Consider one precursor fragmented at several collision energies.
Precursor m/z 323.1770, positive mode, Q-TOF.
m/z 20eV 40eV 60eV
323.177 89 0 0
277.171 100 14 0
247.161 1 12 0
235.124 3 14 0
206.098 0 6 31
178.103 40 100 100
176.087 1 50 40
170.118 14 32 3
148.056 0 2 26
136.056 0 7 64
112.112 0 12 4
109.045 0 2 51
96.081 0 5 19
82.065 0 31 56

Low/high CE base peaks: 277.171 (C16H22FN2O+) / 178.103 (C11H13FN+).
Question: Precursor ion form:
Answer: [M+H]+
Question: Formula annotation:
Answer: C17H23FN2O3
Question: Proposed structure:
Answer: CCCN(CC(=O)O)C1CCCN(c2ccc(F)cc2C)C1=O
Question: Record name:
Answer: 2-{[1-(4-fluoro-2-methylphenyl)-2-oxopiperidin-3-yl](propyl)amino}acetic acid
